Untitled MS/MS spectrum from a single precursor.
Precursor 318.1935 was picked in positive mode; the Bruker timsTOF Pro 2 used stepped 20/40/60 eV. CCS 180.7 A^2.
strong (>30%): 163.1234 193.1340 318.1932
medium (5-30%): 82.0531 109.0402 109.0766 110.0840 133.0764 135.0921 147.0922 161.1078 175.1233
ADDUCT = [M+H]+
FORMULA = C16H23N5O2
GROUPS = amide, imidazole, pyrazole
SMILES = CCn1ccnc1C(NC(=O)c1cn[nH]c1C)C1CCOCC1
NAME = N-[(1-ethyl-1H-imidazol-2-yl)(oxan-4-yl)methyl]-5-methyl-1H-pyrazole-4-carboxamide
